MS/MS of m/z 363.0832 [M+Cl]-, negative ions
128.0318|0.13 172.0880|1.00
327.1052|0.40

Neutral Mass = 328.1136
Candidate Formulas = C17H14F2N4O (+0.7 ppm), C12H12N10O2 (-2.0 ppm), C14H27Cl2O2P (+3.7 ppm), C9H21FN6O2S2 (-4.1 ppm), C12H14F6N4 (+4.7 ppm); 30 CHNOPSFCl formulas within 5 ppm
Formula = C17H14F2N4O
Fragments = 327.1052 C17H13F2N4O-; 172.0880 C10H10N3-; 128.0318 C6H4F2N-
Groups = urea, benzene ring, pyrazole, aryl fluoride
Smiles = n1(-c2ccccc2)nc(C)cc1NC(=O)Nc1ccc(F)c(F)c1
Instrument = Orbitrap ID-X
Collision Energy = NCE 20
